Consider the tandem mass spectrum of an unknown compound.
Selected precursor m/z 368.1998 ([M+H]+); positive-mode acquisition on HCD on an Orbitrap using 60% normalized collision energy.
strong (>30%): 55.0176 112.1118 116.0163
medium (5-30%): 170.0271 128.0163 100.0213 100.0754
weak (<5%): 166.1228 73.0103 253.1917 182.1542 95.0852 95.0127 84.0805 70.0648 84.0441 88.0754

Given [M+H]+, one obtains M = 368.1998 - 1.0073 = 367.1925 Da.
22 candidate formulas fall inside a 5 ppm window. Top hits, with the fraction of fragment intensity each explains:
C13H30ClN7OS +1.1 ppm, 100%
C18H29N3O3S -1.2 ppm, 100%
C11H29N9OS2 -3.1 ppm, 100%
Coverage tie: C18H29N3O3S and C11H29N9OS2. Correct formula C18H29N3O3S, mass error -1.2 ppm, RDBE 6.
Fragment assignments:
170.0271 C7H8NO2S+, loss of C11H22N2O
166.1228 C10H16NO+, loss of C8H14N2O2S
128.0163 C5H6NOS+, loss of C13H24N2O2
116.0163 C4H6NOS+, loss of C14H24N2O2
112.1118 C7H14N+, loss of C11H16N2O3S
100.0754 C5H10NO+, loss of C13H20N2O2S; methylene-morpholinium
100.0213 C4H6NS+, loss of C14H24N2O3
55.0176 C3H3O+, loss of C15H27N3O2S
Which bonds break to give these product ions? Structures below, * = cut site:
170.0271 *C(=O)CCn1c(C)csc1=O
166.1228 *CCC(=O)N1CCC(CC*)CC1
128.0163 *Cn1c(C)csc1=O
116.0163 *n1c(C)csc1=O
Annotation: Cc1csc(=O)n1CCC(=O)N1CCC(CCN2CCOCC2)CC1, C18H29N3O3S
